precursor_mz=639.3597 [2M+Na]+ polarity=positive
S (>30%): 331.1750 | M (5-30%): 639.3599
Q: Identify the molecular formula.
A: C15H24N4O3
Q: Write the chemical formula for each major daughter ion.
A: 331.1750 C15H24N4NaO3+
Q: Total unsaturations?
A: 6
Q: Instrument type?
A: Bruker timsTOF Pro 2
Q: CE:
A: stepped 20/40/60 eV
Q: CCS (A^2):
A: 258.7
